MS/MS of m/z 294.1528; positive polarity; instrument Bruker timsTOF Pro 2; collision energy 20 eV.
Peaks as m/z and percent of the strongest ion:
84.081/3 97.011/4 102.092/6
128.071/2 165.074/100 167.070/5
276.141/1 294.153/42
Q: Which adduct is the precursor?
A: [M+H]+
Q: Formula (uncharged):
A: C16H23NO2S
Q: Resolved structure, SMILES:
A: O=C(N1CCC(O)CC1)C1(c2cccs2)CCCCC1
